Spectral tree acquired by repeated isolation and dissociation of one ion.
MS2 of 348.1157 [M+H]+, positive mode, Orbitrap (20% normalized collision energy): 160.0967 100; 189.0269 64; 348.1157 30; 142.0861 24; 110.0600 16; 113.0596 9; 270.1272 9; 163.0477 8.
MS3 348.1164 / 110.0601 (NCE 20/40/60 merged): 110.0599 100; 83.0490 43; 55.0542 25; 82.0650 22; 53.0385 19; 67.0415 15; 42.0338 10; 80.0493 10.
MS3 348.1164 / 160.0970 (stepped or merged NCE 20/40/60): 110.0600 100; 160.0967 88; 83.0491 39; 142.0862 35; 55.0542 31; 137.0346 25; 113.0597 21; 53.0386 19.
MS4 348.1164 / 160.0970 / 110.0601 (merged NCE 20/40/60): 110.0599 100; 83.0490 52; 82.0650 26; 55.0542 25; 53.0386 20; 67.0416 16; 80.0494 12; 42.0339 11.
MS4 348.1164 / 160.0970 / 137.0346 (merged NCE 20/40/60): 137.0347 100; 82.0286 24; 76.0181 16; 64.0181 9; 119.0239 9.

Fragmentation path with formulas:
C14H17F3N3O4+, minus C8H9F3N2O3 gives C6H8NO+
C14H17F3N3O4+, minus C7H3F3N2O gives C7H14NO3+, minus CH6O2 gives C6H8NO+
Question: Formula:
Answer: C14H16F3N3O4
Question: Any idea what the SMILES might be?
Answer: COCC1(C(=O)O)CCN(C(=O)Nc2ccc(C(F)(F)F)nc2)C1
